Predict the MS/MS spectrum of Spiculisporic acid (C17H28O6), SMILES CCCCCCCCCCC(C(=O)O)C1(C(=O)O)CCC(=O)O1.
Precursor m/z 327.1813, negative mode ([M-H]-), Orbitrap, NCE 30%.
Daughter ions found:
# S (> 30 %)
239.2012, 265.1802
# M (5–30 %)
124.0166, 221.1908, 255.1960, 283.1908
# W (≤ 5 %)
59.0137, 101.0244, 145.0143, 211.2065
